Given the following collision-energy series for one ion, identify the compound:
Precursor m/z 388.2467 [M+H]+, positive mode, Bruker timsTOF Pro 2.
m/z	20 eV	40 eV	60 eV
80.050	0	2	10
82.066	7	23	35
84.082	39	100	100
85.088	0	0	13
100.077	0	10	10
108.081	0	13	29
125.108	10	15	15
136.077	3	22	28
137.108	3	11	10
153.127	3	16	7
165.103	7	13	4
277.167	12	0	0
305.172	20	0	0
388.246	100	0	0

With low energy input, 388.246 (C19H30N7O2+) is the prominent product ion; with high energy input, 84.082 (C5H10N+) is.
What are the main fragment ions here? 305.172 C14H21N6O2+, 165.103 C9H13N2O+, 137.108 C8H13N2+, 136.077 C8H10NO+, 125.108 C7H13N2+, 84.082 C5H10N+, 82.066 C5H8N+
Molecular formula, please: C19H29N7O2
Resolved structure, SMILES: Cc1c(C(=O)NC(C)c2nc(C3CCCCC3)no2)nnn1C1CCNCC1
Can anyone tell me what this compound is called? N-[1-(3-cyclohexyl-1,2,4-oxadiazol-5-yl)ethyl]-5-methyl-1-(piperidin-4-yl)-1H-1,2,3-triazole-4-carboxamide
